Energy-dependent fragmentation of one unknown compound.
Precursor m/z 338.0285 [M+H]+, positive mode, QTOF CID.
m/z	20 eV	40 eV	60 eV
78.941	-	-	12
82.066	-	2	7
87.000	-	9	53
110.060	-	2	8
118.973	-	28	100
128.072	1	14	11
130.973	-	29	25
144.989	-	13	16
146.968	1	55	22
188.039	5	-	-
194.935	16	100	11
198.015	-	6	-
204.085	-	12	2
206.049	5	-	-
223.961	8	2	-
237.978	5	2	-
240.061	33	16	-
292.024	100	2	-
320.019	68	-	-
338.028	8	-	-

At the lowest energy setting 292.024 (C11H15ClNO2S2+) is the base peak; at the highest, 118.973 (C4H4ClS+) is.
Write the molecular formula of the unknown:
C12H16ClNO4S2
Translate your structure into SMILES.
Cc1cc(S(=O)(=O)N2CC(C(=O)O)CCC2C)sc1Cl
State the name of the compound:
rac-(3R,6S)-1-[(5-chloro-4-methylthiophen-2-yl)sulfonyl]-6-methylpiperidine-3-carboxylic acid
